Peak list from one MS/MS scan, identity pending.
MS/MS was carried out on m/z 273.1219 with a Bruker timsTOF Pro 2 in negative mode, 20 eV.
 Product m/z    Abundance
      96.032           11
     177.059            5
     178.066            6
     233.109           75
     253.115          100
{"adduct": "[M-H]-", "formula": "C13H17F3N2O", "smiles": "CCC(NC(=O)C(N)CC(F)F)c1ccc(F)cc1"}
